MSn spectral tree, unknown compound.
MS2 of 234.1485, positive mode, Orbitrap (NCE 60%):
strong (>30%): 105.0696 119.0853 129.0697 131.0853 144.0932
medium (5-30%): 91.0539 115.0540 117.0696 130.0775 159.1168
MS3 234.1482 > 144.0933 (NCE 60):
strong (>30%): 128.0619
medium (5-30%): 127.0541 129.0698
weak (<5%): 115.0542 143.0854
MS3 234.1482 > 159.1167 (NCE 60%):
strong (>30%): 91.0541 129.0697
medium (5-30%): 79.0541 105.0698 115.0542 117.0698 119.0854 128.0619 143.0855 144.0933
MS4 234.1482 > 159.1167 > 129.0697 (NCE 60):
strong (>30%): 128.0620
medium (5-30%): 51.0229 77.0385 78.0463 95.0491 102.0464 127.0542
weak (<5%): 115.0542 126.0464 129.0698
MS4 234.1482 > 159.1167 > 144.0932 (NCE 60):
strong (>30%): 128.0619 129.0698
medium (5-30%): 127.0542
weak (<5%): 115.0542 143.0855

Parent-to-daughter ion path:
C14H20NO2+ -(C3H8NO2)-> C11H12+
C14H20NO2+ -(C2H5NO2)-> C12H15+ -(C2H6)-> C10H9+
C14H20NO2+ -(C2H5NO2)-> C12H15+ -(CH3)-> C11H12+
{"adduct": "[M+H]+", "formula": "C14H19NO2", "smiles": "Cc1cccc(C2CCCN2CC(=O)O)c1C"}
